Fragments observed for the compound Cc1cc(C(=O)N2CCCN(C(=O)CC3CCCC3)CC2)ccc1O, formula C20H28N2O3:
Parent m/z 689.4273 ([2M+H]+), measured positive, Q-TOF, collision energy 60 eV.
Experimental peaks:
peakList <- data.frame(mz = c(101.108, 135.045, 211.181, 235.144),
  abundance = c(17, 100, 83, 24))
